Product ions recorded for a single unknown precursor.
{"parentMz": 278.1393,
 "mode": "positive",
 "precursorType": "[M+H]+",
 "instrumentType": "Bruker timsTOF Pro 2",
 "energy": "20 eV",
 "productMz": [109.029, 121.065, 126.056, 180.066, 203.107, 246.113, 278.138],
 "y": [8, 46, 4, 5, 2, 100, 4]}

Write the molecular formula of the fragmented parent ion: C15H20NO4+. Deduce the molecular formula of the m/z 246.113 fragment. C14H16NO3+. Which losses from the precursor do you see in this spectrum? CH4O (methanol) to 246.113. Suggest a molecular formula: C15H19NO4. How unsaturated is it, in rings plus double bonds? 7. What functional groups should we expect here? ester; amide; methoxy; furan. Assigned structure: COC(=O)C1C2CCC(C2)C1NC(=O)c1ccc(C)o1.
